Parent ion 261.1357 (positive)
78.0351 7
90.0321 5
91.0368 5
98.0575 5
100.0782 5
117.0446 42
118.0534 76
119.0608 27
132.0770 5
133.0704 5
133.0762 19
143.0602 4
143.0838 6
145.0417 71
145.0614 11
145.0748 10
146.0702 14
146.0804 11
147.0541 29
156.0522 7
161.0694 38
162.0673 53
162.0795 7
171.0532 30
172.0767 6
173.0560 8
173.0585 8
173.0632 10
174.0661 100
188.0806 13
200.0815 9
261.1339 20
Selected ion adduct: [M+H]+. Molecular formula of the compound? C13H16N4O2. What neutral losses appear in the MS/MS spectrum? C4H9NO (morpholine) to 174.0661. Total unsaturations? 8. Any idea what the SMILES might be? O=C(NCC1CNCCO1)c1ccc2nccn2c1. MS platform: Bruker timsTOF Pro 2. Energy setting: 40 eV. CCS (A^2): 167.0.
